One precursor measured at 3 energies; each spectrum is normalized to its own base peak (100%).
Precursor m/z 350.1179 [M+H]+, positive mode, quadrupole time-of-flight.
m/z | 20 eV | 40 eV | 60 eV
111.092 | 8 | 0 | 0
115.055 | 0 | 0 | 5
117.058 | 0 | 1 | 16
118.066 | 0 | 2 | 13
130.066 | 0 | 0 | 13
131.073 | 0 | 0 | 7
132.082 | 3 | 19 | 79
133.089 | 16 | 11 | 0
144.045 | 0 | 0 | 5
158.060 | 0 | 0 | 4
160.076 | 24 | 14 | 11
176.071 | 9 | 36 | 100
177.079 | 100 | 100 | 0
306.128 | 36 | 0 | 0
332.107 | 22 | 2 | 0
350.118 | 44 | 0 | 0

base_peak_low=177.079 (C10H11NO2+); base_peak_high=176.071 (C10H10NO2+)
Fragments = 332.107 C16H18N3O3S+, 306.128 C15H20N3O2S+, 177.079 C10H11NO2+, 176.071 C10H10NO2+, 160.076 C10H10NO+, 133.089 C9H11N+, 132.082 C9H10N+, 130.066 C9H8N+
Formula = C16H19N3O4S
Smiles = C(C)(C)n1cnc(S(=O)(=O)N2CCCc3cc(C(=O)O)ccc32)c1
